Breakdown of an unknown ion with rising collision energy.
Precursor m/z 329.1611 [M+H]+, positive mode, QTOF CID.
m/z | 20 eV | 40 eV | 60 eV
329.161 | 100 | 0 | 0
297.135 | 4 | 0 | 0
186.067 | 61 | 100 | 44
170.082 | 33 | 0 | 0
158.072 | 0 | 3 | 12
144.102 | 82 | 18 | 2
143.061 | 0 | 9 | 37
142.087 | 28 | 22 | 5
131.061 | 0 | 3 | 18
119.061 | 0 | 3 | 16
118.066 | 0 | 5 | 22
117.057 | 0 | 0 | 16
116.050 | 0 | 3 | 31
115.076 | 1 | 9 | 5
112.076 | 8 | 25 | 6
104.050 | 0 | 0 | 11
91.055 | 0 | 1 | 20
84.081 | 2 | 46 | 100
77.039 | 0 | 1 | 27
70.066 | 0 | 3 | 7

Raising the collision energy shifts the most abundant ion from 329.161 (C17H21N4O3+) to 84.081 (C5H10N+).
Question: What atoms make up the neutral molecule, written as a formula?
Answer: C17H20N4O3
Question: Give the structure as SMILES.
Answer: COC(=O)C1CCCN(C(=O)Nc2ccn(-c3ccccc3)n2)C1
